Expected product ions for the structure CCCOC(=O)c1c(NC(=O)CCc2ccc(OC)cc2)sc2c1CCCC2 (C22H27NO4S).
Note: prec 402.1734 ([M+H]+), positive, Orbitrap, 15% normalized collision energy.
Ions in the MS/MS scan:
121.0646 71
180.0477 45
240.1050 167
342.1153 999
402.1728 103
